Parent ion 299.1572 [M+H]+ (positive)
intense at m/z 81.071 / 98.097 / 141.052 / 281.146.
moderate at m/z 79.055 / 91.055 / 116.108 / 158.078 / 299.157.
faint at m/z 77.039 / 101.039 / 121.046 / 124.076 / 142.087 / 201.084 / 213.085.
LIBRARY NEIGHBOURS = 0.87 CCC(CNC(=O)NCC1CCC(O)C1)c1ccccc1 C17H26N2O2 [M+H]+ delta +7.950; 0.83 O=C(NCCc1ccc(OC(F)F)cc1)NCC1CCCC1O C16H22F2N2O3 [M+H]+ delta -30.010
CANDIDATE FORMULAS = C15H20F2N2O2 (+2.1 ppm), C9H22N4O7 (+3.6 ppm), C17H27ClS (-7.6 ppm), C21H18N2 (+9.8 ppm); 25 CHNOPSFCl formulas within 10 ppm
FORMULA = C15H20F2N2O2
DIAGNOSTIC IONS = 91.055 = benzyl/tropylium
SMILES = O=C(NCc1ccc(C(F)F)cc1)NCC1CCC(O)C1
INSTRUMENT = Bruker timsTOF Pro 2
COLLISION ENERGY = 20/40/60 eV combined
CCS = 169.2
